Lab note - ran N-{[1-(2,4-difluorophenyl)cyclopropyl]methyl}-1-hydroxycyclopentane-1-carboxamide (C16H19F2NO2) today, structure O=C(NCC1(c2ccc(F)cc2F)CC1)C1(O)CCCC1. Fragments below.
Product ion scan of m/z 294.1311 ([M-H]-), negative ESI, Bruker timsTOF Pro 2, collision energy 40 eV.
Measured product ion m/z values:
- 162.0723   27.6 = C10H9FN-
- 153.0504   5.2 = C9H7F2-
- 147.0493   3.1 = C9H6FN-
- 147.0446   3.1
- 133.0456   100.0 = C9H6F-
- 113.0402   11.2 = C9H5-
- 113.0204   15.5 = C6H3F2-
- 83.0504   6.6 = C5H7O-
